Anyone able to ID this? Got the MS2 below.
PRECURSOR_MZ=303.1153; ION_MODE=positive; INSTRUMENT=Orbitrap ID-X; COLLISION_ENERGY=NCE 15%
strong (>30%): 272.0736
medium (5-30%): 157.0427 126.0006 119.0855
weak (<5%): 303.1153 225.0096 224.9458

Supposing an [M+H]+ ion, M works out to 303.1153 - 1.0073 = 302.1080 Da.
For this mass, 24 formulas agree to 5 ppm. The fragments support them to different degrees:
C16H18N2O2S -2.9 ppm, 98%
C7H20FN6O2PS -3.3 ppm, 94%
C14H12F2N6 -3.7 ppm, 74%
Best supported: C16H18N2O2S, mass error -2.9 ppm, RDBE 9.
Major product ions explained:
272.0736 C15H14NO2S+, loss of methylamine (CH5N)
157.0427 C6H9N2OS+, loss of C10H10O
126.0006 C5H4NOS+, loss of C11H15NO
119.0855 C9H11+, loss of C7H8N2O2S
Annotated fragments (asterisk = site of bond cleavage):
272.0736 *C(=O)c1ccsc1NC(=O)Cc1ccc(C)cc1C
157.0427 *Nc1sccc1C(=O)NC
119.0855 *Cc1ccc(C)cc1C
What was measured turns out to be CNC(=O)c1ccsc1NC(=O)Cc1ccc(C)cc1C, i.e. C16H18N2O2S.
